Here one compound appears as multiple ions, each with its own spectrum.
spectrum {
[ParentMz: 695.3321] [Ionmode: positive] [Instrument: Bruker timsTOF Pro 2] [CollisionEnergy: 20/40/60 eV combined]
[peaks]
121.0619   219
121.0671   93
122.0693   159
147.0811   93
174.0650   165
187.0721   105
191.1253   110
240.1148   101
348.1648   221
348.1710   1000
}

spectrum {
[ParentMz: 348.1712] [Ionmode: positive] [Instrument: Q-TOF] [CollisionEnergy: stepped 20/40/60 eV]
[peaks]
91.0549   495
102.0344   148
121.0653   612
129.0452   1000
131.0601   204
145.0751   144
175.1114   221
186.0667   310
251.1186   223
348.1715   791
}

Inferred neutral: 347.1624 from 695.3321 as [2M+H]+, 347.1639 from 348.1712 as [M+H]+
formula: C21H21N3O2
fragments: from the [M+H]+ precursor, 186.0667 C10H8N3O+; 175.1114 C12H15O+; 129.0452 C8H5N2+; 121.0653 C8H9O+; 91.0549 C7H7+
smiles: COc1ccccc1CC1CCCN1C(=O)c1cnc2ccccc2n1
name: 2-{2-[(2-methoxyphenyl)methyl]pyrrolidine-1-carbonyl}quinoxaline
